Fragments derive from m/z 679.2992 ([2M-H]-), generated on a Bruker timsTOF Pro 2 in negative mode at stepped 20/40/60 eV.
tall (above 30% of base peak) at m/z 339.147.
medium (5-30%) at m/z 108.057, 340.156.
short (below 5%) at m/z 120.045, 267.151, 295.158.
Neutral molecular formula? C18H20N4O3
Which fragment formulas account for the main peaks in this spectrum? 339.147 C18H19N4O3-; 295.158 C17H19N4O-; 108.057 C5H6N3-
Structure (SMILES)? N1(C(=O)c2cccc(C(=O)O)c2)CCC(N(C)c2cccnn2)CC1
So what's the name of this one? 3-{4-[methyl(pyridazin-3-yl)amino]piperidine-1-carbonyl}benzoic acid
